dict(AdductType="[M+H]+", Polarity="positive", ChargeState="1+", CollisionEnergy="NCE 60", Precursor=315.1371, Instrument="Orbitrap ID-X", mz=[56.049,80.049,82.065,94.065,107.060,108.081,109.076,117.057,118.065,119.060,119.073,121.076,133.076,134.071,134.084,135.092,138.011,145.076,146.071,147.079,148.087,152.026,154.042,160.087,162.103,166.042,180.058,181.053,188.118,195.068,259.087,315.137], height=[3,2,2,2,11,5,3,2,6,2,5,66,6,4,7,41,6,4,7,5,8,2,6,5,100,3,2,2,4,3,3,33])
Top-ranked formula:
C17H19ClN4
Identify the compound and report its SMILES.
c1c(Cl)cccc1N1CCN(c2ncnc3c2CCC3)CC1
